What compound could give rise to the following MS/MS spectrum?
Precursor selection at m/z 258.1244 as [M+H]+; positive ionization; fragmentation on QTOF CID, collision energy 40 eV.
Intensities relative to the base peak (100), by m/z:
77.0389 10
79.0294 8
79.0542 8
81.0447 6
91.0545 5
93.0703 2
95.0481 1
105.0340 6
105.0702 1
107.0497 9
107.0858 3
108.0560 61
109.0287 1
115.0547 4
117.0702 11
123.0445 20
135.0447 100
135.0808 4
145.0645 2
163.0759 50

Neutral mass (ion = [M+H]+): 258.1244 - 1.0073 = 257.1171 Da.
Of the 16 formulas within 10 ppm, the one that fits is C14H15N3O2 (+2.7 ppm, RDBE 9).
Fragment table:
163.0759 C10H11O2+, loss of C4H5N3
135.0447 C8H7O2+, loss of C6H9N3
123.0445 C7H7O2+, loss of C7H9N3
117.0702 C9H9+, loss of C5H7N3O2
108.0560 C5H6N3+, loss of C9H10O2
Annotated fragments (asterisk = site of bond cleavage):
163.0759 *Cc1ccc2c(c1)OCCCO2
108.0560 *CNc1ncccn1
Assigned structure c1cnc(NCc2ccc3c(c2)OCCCO3)nc1; molecular formula C14H15N3O2.
